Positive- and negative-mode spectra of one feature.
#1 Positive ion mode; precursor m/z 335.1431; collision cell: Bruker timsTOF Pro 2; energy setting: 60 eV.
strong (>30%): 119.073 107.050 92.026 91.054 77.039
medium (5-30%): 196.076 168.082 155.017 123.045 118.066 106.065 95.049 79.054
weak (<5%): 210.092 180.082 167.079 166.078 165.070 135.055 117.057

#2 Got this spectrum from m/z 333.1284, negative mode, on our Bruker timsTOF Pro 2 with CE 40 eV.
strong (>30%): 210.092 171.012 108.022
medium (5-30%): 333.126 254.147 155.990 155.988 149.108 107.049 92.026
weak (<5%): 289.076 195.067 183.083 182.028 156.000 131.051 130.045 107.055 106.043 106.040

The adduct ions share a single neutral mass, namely 334.1358 from 335.1431 as [M+H]+, 334.1357 from 333.1284 as [M-H]-.
Question: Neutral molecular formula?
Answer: C17H22N2O3S
Question: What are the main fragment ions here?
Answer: from the [M+H]+ precursor, 119.073 C8H9N+; 107.050 C7H7O+; 92.026 C6H4O+; 91.054 C7H7+; 77.039 C6H5+
Question: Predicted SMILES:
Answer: C(c1ccc(C)c(NS(=O)(=O)c2ccc(OC)cc2)c1)N(C)C
